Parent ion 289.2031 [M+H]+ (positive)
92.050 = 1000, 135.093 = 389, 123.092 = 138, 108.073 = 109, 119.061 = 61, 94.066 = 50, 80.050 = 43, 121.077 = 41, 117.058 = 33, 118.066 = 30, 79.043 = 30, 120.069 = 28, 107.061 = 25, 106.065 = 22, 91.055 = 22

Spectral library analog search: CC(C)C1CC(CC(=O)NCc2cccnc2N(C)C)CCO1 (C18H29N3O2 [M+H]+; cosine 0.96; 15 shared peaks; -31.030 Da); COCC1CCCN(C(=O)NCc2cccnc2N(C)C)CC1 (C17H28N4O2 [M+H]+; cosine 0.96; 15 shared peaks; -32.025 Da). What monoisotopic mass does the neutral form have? 288.1950. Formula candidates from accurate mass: C16H24N4O (+2.8 ppm), C11H24F4N4 (+7.3 ppm), C15H28O5 (+7.5 ppm); 9 CHNOPSFCl formulas within 10 ppm. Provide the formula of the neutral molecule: C16H24N4O. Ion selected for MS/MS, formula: C16H25N4O+. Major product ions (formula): 135.093 C8H11N2+, 123.092 C7H11N2+, 92.050 C6H6N+. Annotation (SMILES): CN(C)c1ncccc1CNC(=O)NC1CC2CCC1C2. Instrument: Bruker timsTOF Pro 2. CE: 60 eV. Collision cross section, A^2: 173.3.
